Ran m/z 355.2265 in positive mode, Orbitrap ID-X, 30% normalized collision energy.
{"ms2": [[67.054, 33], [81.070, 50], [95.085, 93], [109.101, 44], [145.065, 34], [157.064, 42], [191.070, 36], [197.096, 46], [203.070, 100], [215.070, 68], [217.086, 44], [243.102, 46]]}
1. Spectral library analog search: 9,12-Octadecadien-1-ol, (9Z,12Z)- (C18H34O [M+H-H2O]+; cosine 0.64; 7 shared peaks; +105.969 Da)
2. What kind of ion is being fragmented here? [M+H-2H2O]+
3. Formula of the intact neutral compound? C23H34O5
4. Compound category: Phenoxyacetic acid derivatives
5. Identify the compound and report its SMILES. CCCCCC(O)CCC1C(O)CC2Cc3c(cccc3OCC(=O)O)CC21
6. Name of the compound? Treprostinil
